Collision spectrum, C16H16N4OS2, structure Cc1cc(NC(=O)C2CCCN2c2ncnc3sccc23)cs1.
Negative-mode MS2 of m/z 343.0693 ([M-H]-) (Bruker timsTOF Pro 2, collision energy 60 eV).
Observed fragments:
HIGH: 107.9915 [C5H2NS-] 135.0020 [C6H3N2S-] 149.0175 [C7H5N2S-] 150.0137 [C6H4N3S-] 176.0284 [C8H6N3S-]
MID: 81.9755 111.0140 [C5H5NS-] 112.0223 [C5H6NS-] 174.0120 [C8H4N3S-] 202.0073 [C9H4N3OS-]
LOW: 117.0447 123.0012 148.0086 [C7H4N2S-] 159.9979 [C7H2N3S-]
CCS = 182.7
